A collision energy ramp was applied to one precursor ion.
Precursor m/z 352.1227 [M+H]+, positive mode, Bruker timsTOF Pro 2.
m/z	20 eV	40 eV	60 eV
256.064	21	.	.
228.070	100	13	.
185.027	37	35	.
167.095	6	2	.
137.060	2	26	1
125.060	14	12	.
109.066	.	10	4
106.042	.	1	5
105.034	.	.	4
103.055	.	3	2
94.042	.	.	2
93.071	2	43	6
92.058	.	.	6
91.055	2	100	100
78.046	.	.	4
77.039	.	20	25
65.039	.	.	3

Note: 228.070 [C10H14NO3S+] is the top peak at low CE, replaced by 91.055 [C7H7+] once the energy is high.
{"fragments": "256.064 C11H14NO4S+; 228.070 C10H14NO3S+; 185.027 C8H9O3S+; 137.060 C8H9O2+; 125.060 C7H9O2+; 93.071 C7H9+; 91.055 C7H7+; 77.039 C6H5+", "formula": "C17H21NO5S", "smiles": "COc1ccc(C)cc1S(=O)(=O)N1CCOCC1c1ccc(C)o1", "name": "4-(2-methoxy-5-methylbenzenesulfonyl)-3-(5-methylfuran-2-yl)morpholine"}
